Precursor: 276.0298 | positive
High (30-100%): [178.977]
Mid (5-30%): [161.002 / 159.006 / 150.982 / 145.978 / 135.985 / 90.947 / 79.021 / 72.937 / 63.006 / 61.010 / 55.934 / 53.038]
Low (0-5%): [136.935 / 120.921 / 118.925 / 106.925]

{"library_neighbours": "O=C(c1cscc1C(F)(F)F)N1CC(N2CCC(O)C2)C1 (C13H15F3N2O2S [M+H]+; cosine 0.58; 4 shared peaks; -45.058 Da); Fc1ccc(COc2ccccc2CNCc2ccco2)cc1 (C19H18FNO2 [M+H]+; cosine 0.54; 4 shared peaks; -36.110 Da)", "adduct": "[M+H-H2O]+", "formula": "C11H10F3NO3S", "fragments": "178.977 C6H2F3OS+; 150.982 C5H2F3S+; 135.985 C6H2NOS+; 53.038 C4H5+", "groups": "carboxylic acid, amide, thiophene, trifluoromethyl", "smiles": "O=C(NCC1(C(=O)O)CC1)c1cscc1C(F)(F)F", "instrument": "Orbitrap ID-X", "collision_energy": "NCE 60%"}
